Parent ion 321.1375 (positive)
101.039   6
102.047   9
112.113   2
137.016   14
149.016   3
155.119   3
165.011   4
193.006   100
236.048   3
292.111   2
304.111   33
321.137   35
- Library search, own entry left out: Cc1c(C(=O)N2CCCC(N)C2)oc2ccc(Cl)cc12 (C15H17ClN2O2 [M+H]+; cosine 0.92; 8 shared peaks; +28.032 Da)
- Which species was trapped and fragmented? [M+H]+
- Candidate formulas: C10H20F4N4OS (+2.6 ppm), C17H21ClN2O2 (+3.3 ppm), C13H19F3N4S (+6.2 ppm), C14H21FO7 (+9.7 ppm); 49 CHNOPSFCl formulas within 10 ppm
- Predicted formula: C17H21ClN2O2
- For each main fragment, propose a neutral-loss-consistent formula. 304.111 C17H19ClNO2+, 193.006 C10H6ClO2+, 137.016 C8H6Cl+, 102.047 C8H6+, 101.039 C8H5+
- What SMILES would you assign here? Cc1c(C(=O)N2CCCC(C(C)N)C2)oc2ccc(Cl)cc12
- Which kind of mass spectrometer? Bruker timsTOF Pro 2
- Collision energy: 20/40/60 eV combined
- Collision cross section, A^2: 180.4
